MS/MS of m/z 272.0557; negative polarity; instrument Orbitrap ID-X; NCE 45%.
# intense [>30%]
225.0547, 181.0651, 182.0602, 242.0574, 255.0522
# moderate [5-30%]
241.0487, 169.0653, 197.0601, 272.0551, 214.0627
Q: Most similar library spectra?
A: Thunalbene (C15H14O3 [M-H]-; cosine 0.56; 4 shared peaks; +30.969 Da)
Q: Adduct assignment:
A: [M-H]-
Q: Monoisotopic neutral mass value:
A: 273.0637
Q: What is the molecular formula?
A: C14H11NO5
Q: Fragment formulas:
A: 242.0574 C14H10O4-, 225.0547 C14H9O3-, 181.0651 C13H9O-
Q: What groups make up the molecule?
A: ketone; phenol; nitro; benzene ring
Q: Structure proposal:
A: Cc1ccc(C(=O)c2cc(O)c(O)c([N+](=O)[O-])c2)cc1
Q: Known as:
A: Tolcapone
